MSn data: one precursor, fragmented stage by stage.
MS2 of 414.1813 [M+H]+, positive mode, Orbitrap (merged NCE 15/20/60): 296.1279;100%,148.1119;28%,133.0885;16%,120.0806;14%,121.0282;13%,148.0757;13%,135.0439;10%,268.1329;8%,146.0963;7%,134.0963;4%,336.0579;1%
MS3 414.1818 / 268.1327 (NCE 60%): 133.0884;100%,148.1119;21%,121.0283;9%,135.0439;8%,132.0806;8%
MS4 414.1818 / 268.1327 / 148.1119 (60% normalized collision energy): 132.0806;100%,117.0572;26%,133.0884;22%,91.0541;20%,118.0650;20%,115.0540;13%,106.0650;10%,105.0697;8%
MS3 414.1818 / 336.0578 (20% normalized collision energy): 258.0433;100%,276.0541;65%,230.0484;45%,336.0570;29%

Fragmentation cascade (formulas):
C25H24N3O3+, minus C8H6N2O gives C17H18NO2+, minus C7H4O2 gives C10H14N+
Formula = C25H23N3O3
Smiles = CCc1cccc(C)c1NC(=O)COc1ccccc1C(=O)Nc1ccc(C#N)cc1
